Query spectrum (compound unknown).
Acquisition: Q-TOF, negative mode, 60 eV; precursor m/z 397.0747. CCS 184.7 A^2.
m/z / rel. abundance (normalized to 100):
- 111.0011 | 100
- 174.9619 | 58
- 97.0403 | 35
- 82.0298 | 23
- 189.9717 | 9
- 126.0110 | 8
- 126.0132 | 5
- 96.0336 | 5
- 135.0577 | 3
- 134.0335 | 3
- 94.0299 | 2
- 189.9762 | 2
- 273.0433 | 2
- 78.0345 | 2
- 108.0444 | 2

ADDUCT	[M-H]-
FORMULA	C16H19ClN4O4S
SMILES	Cc1cc(NC(=O)CN2CCN(S(=O)(=O)c3ccc(Cl)cc3)CC2)no1
NAME	2-[4-(4-chlorobenzenesulfonyl)piperazin-1-yl]-N-(5-methyl-1,2-oxazol-3-yl)acetamide
